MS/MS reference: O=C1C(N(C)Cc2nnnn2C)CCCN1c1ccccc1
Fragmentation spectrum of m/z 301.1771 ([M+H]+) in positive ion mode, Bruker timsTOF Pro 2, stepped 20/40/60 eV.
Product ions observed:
idx	ProductMz	Abund	Ion
1	77.039	5	C6H5+
2	82.065	7	C5H8N+
3	84.081	30	C5H10N+
4	104.050	8	C7H6N+
5	106.065	3	C7H8N+
6	117.070	2	C9H9+
7	118.066	6	C8H8N+
8	132.080	2	C9H10N+
9	144.081	34	C10H10N+
10	146.097	51	C10H12N+
11	159.101	2
12	187.124	8	C12H15N2+
13	189.139	17	C12H17N2+
14	217.134	100	C13H17N2O+
15	301.176	3	C15H21N6O+
Ion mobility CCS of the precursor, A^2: 169.7
